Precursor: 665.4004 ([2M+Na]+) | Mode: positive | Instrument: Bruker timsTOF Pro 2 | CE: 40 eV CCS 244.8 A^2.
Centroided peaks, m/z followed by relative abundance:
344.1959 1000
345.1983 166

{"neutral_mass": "321.2052", "formula": "C17H27N3O3", "rdbe": "6"}
